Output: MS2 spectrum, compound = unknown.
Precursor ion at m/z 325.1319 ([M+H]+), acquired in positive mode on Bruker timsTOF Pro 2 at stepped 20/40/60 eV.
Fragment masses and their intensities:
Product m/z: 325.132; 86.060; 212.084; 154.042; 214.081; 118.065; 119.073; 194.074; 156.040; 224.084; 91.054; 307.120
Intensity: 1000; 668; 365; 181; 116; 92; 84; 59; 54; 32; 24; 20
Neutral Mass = 324.1241
Fragments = 212.084 C11H15ClNO+, 154.042 C8H9ClN+, 119.073 C8H9N+, 118.065 C8H8N+, 86.060 C4H8NO+
Formula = C16H21ClN2O3
Smiles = CC1COC(c2ccccc2Cl)CN1C(=O)C1CNCCO1
Name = 2-(2-chlorophenyl)-5-methyl-4-(morpholine-2-carbonyl)morpholine
